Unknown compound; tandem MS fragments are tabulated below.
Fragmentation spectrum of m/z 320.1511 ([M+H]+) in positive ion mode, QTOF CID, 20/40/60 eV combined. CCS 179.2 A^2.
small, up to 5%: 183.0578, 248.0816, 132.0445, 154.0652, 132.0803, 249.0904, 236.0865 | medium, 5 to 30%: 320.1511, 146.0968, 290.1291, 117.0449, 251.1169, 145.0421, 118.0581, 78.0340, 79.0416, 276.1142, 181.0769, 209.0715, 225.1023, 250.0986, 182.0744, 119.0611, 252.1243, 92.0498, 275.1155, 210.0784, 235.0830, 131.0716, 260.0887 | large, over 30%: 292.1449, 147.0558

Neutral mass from [M+H]+: 320.1511 - 1.0073 = 319.1438 Da.
Mass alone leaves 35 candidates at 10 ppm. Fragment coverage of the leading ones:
C18H17N5O +1.6 ppm, 87%
C16H22N3O2P -3.6 ppm, 81%
C10H21N7O3S +3.7 ppm, 78%
C13H17F4N5 +5.7 ppm, 84%
C18H17N5O accounts for the largest share of fragment intensity and is selected (+1.6 ppm, RDBE 13).
Explaining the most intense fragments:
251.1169 C16H15N2O+, loss of C2H3N3
209.0715 C13H9N2O+, loss of C5H9N3
181.0769 C12H9N2+, loss of C6H9N3O
146.0968 C10H12N+, loss of C8H6N4O
117.0449 C7H5N2+, loss of C11H13N3O
79.0416 C5H5N+, loss of C13H13N4O
78.0340 C5H4N+, loss of C13H14N4O
Bond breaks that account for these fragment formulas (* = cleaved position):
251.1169 *c1cncc(C(=O)N2CC(C)Cc3ccccc32)c1
146.0968 *N1CC(C)Cc2ccccc21
79.0416 *c1cncc(*)c1
78.0340 *c1cncc(*)c1
Verdict: CC1Cc2ccccc2N(C(=O)c2cncc(-n3ccnn3)c2)C1 (formula C18H17N5O).
